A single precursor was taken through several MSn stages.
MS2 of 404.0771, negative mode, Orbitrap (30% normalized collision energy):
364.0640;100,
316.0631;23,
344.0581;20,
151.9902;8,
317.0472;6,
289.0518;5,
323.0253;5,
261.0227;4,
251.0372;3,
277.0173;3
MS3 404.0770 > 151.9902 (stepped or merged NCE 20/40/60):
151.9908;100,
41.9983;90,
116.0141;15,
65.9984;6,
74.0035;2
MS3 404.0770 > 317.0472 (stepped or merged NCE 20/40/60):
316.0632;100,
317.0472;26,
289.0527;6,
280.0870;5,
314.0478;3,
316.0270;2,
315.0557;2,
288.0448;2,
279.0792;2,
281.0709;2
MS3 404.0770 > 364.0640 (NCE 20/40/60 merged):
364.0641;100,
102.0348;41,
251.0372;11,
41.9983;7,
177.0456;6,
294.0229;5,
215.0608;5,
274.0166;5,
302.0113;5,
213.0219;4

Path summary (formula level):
C20H14ClF3N3O- -(C13H11F3N2)-> C7H3ClNO-
C20H14ClF3N3O- -(CH4F3N)-> C19H10ClN2O-
C20H14ClF3N3O- -(F2H2)-> C20H12ClFN3O-
ADDUCT: [M-H]-
FORMULA: C20H15ClF3N3O
SMILES: N#Cc1ccc(C2(C3CC3)c3cc(Cl)ccc3NC(=O)N2CC(F)(F)F)cc1
